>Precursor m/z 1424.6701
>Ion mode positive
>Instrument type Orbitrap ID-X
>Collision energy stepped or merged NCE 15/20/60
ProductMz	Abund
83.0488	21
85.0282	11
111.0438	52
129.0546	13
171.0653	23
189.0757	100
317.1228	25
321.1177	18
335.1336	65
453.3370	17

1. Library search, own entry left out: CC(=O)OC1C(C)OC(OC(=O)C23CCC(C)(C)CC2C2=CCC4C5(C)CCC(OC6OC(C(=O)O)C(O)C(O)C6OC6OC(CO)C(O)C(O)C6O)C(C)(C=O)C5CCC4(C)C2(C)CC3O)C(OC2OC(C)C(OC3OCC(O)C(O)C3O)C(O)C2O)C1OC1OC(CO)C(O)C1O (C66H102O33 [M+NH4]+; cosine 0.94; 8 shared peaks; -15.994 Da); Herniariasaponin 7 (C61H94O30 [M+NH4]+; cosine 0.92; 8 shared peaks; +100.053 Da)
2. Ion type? [M+NH4]+
3. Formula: C66H102O32
4. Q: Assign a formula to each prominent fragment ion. 189.0757 C8H13O5+; 171.0653 C8H11O4+; 129.0546 C6H9O3+; 85.0282 C4H5O2+; 83.0488 C5H7O+
5. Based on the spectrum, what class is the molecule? Lipids and lipid-like molecules > Prenol lipids > Terpene glycosides
6. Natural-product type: Terpenoids > Triterpenoids > Oleanane triterpenoids
7. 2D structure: CC(=O)OC1C(C)OC(OC(=O)C23CCC(C)(C)CC2C2=CCC4C5(C)CCC(OC6OC(C(=O)O)C(O)C(O)C6OC6OC(CO)C(O)C(O)C6O)C(C)(C=O)C5CCC4(C)C2(C)CC3)C(OC2OC(C)C(OC3OCC(O)C(O)C3O)C(O)C2O)C1OC1OC(CO)C(O)C1O
8. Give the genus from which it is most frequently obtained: Gypsophila
